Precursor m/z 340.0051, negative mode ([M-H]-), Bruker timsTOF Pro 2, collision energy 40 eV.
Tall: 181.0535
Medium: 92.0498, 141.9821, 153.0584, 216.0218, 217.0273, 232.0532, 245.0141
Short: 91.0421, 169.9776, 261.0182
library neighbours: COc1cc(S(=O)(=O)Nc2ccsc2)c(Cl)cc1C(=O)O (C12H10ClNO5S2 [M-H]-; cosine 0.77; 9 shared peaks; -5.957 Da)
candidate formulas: C14H12ClNO5S (-0.3 ppm), C15H5ClFN5O2 (+2.3 ppm), C18H3F4NO2 (+7.0 ppm), C14H13Cl2N3OS (-9.6 ppm); 107 CHNOPSFCl formulas within 10 ppm
formula: C14H12ClNO5S
precursor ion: C14H11ClNO5S-
smiles: COc1cc(S(=O)(=O)Nc2ccccc2)c(Cl)cc1C(=O)O
